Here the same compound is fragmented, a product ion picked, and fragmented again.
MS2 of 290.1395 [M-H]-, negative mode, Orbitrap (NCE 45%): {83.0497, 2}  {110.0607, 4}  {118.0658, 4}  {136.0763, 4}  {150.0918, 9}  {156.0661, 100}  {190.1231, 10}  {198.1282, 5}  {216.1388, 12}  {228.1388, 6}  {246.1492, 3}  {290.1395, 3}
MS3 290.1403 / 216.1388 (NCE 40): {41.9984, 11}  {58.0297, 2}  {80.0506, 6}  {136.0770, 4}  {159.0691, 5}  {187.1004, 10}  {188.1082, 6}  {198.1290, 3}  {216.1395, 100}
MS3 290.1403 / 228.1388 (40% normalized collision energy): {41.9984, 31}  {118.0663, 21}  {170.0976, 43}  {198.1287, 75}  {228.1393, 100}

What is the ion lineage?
C16H20NO4-, minus C2H2O3 gives C14H18NO-
C16H20NO4-, minus CH2O3 gives C15H18NO-
Formula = C16H21NO4
Smiles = O=C(O)C1CC2OCCC2N1C(=O)C1CC2C=CC1CC2
